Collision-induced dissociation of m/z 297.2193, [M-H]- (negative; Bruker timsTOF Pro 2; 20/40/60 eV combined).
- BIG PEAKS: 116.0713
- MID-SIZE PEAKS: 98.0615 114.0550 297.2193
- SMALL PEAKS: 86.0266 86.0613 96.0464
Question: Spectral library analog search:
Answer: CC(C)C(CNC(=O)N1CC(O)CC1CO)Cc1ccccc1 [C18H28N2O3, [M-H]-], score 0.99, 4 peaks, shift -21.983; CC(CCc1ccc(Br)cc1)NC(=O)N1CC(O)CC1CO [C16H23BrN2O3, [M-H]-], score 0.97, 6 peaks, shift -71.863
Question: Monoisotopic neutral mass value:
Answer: 298.2256
Question: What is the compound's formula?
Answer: C16H30N2O3
Question: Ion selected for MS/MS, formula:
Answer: C16H29N2O3-
Question: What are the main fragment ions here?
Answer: 116.0713 C5H10NO2-, 114.0550 C5H8NO2-, 98.0615 C5H8NO-
Question: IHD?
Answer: 3
Question: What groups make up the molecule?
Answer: alcohol, urea, pyrrolidine
Question: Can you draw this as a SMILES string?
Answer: CC(C)C1CCCC(NC(=O)N2CC(O)CC2CO)CC1
